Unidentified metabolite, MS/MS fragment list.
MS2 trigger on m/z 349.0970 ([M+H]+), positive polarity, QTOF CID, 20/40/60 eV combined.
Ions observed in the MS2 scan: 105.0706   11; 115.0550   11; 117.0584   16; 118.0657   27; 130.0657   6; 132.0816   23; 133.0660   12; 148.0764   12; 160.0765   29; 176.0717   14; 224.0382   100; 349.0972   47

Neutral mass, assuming [M+H]+: 349.0970 - 1.0073 = 348.0897 Da.
A 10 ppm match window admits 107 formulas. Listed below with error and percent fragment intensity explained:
C23H12N2O2 -0.4 ppm, 100%
C15H16N4O4S +1.4 ppm, 100%
C18H13ClN6 +2.0 ppm, 100%
Tie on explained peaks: C15H16N4O4S vs C23H12N2O2. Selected C15H16N4O4S at +1.4 ppm, RDBE 10.
What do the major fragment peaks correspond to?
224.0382 C10H10NO3S+, loss of C5H7N3O
160.0765 C10H10NO+, loss of C5H7N3O3S
132.0816 C9H10N+, loss of C6H7N3O4S
118.0657 C8H8N+, loss of C7H9N3O4S
117.0584 C8H7N+, loss of C7H10N3O4S
Answer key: N-(5-cyclopropyl-1,3,4-oxadiazol-2-yl)-2-oxo-2,3,4,5-tetrahydro-1H-1-benzazepine-7-sulfonamide (C15H16N4O4S); SMILES O=C1CCCc2cc(S(=O)(=O)Nc3nnc(C4CC4)o3)ccc2N1
